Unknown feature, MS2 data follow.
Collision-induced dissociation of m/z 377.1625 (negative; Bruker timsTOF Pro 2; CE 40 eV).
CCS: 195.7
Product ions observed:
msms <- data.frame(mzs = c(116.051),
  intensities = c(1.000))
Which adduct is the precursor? [M-H]-. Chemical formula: C21H22N4O3. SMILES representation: n1(-c2ccccc2)nc(C(=O)OC)cc1C(=O)NC(C)CNc1ccccc1.
